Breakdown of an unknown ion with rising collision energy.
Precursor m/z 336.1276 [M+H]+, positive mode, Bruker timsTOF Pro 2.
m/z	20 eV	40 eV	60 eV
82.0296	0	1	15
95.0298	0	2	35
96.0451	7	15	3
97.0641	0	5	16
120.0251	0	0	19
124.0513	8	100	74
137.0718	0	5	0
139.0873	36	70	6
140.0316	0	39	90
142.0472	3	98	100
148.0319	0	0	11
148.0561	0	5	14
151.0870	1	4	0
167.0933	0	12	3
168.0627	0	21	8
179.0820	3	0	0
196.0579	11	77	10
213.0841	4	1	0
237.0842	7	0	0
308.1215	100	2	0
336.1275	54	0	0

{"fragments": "196.0579 C10H8F2NO+, 168.0627 C9H8F2N+, 148.0561 C9H7FN+, 142.0472 C7H6F2N+, 140.0316 C7H4F2N+", "formula": "C15H15F2N5O2", "smiles": "Cn1nncc1CC(=O)NC1CCN(c2c(F)cccc2F)C1=O"}
